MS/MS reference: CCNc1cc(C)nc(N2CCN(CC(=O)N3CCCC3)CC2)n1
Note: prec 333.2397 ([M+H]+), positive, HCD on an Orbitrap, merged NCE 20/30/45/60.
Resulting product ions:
- 82.065 (4)
- 84.080 (5)
- 108.055 (2)
- 136.087 (2)
- 151.098 (8)
- 153.113 (12)
- 177.114 (4)
- 179.129 (100)
- 205.145 (17)
- 234.171 (17)
- 333.240 (78)
